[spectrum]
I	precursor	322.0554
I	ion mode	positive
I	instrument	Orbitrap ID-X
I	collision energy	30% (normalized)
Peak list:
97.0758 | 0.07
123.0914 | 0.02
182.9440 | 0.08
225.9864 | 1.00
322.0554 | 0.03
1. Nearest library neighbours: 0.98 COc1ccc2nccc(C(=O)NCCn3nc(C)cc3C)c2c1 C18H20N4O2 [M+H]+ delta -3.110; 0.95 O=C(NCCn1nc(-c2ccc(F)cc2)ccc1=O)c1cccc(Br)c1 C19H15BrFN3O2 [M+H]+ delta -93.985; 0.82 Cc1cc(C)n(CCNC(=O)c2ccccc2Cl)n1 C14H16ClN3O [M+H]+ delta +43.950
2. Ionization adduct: [M+H]+
3. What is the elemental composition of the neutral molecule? C14H16BrN3O
4. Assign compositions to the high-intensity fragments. 225.9864 C9H9BrNO+; 182.9440 C7H4BrO+; 97.0758 C5H9N2+
5. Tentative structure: c1ccc(C(=O)NCCn2nc(C)cc2C)cc1Br
